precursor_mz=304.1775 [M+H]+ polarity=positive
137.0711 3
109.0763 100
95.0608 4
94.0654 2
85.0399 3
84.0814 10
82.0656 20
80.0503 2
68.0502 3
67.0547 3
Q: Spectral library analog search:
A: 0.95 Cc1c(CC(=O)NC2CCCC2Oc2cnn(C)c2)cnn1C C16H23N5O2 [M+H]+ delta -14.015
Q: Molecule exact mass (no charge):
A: 303.1695
Q: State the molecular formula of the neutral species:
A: C15H21N5O2
Q: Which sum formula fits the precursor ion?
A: C15H22N5O2+
Q: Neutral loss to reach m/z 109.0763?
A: C9H13N3O2
Q: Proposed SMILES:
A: Cc1c(CC(=O)NC2CCCC2Oc2cn[nH]c2)cnn1C
Q: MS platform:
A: Bruker timsTOF Pro 2
Q: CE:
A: 60 eV
Q: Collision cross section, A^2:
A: 170.6
